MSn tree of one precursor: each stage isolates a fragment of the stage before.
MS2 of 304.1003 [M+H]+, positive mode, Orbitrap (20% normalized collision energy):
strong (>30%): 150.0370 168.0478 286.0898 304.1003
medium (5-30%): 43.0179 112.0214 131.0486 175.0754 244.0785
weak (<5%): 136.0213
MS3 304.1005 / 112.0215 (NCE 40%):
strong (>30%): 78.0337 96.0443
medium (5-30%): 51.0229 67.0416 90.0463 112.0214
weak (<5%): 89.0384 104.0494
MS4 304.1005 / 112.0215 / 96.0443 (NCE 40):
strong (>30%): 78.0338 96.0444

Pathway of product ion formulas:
C16H18NO3S+, minus C11H12O3 gives C5H6NS+
Formula: C16H17NO3S
Smiles: CC(=O)c1ccc(OCC(O)CSc2ccccn2)cc1
